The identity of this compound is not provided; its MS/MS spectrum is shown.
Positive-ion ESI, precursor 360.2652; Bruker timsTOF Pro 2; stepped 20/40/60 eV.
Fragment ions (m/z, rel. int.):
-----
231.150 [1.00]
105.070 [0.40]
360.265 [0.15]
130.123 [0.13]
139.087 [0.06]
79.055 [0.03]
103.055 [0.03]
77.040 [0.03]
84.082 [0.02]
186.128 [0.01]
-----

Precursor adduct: [M+H]+
Which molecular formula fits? C21H33N3O2
What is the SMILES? CCOCC1CCN(C(=O)NCC2CCN(CCc3ccccc3)C2)C1
